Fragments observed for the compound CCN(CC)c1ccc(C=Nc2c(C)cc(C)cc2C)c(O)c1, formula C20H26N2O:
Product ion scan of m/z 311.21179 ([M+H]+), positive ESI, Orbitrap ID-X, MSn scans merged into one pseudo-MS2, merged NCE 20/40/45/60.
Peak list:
# mz  int (%)  annotation
94.06509  3  C6H8N+
95.04908  2  C6H7O+
103.05415  5  C8H7+
106.06507  2  C7H8N+
119.08561  5  C9H11+
122.06007  2  C7H8NO+
122.09643  2  C8H12N+
130.06506  24  C9H8N+
131.07292  22  C9H9N+
134.06004  13  C8H8NO+
134.09643  4  C9H12N+
138.09152  2  C8H12NO+
146.09644  14  C10H12N+
150.09143  3  C9H12NO+
150.12778  10  C10H16N+
163.09929  3  C10H13NO+
166.12283  4  C10H16NO+
178.12274  44
267.14912  13  C17H19N2O+
311.21192  100  C20H27N2O+
